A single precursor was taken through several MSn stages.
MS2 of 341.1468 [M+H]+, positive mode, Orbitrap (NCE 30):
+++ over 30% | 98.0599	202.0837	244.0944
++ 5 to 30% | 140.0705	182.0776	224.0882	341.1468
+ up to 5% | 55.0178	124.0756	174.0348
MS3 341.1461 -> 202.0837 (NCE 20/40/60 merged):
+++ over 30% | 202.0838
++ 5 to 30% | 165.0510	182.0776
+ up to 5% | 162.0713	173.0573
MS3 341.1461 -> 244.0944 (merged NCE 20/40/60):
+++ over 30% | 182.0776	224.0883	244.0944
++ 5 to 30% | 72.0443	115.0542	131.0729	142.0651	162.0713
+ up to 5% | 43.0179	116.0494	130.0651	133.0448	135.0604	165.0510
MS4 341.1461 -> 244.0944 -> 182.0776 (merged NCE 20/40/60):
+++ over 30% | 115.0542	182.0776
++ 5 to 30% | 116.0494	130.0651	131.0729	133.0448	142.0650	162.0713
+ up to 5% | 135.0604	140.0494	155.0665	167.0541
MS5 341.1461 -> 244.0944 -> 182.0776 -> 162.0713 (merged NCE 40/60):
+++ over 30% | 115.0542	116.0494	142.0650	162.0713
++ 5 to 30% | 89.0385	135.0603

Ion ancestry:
C17H20F3N2O2+ -(C7H9NO2)-> C10H11F3N+
C17H20F3N2O2+ -(C5H7NO)-> C12H13F3NO+ -(C2H3FO)-> C10H10F2N+ -(FH)-> C10H9FN+
formula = C17H19F3N2O2
smiles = O=C1CCCC(CC(=O)N2CCc3cccc(C(F)(F)F)c3C2)N1
